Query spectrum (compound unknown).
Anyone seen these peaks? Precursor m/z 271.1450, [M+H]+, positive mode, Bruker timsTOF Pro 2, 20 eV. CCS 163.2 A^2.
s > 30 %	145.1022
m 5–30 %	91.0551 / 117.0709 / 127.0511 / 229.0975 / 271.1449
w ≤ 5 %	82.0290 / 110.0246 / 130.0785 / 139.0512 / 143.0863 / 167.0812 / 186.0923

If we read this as [M+H]+, the neutral should be 271.1450 - 1.0073 = 270.1377 Da.
19 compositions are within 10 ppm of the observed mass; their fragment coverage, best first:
C16H18N2O2 +3.3 ppm, 99%
C11H19ClN6 +6.5 ppm, 95%
C13H19FN2O3 -0.9 ppm, 85%
C9H15FN8O +9.0 ppm, 85%
Result: C16H18N2O2 explains the most MS/MS signal at +3.3 ppm, RDBE 9.
Fragment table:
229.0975 C13H13N2O2+, loss of C3H6
145.1022 C11H13+, loss of C5H6N2O2
127.0511 C5H7N2O2+, loss of C11H12
117.0709 C9H9+, loss of C7H10N2O2
110.0246 C5H4NO2+, loss of C11H15N
91.0551 C7H7+, loss of C9H12N2O2; benzyl/tropylium
Confirmed: Cc1cc(C(=O)NC(Cc2ccccc2)C2CC2)on1 (C16H18N2O2).
